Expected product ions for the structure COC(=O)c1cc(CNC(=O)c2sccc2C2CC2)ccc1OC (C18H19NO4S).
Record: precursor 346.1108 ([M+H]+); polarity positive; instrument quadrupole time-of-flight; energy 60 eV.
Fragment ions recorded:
ms2 = [
    (179.072, 0.58),
    (149.060, 0.38),
    (133.029, 1.00),
    (123.027, 0.12),
    (119.049, 0.22),
    (105.035, 0.53),
    (91.055, 0.39),
    (77.040, 0.31)
]
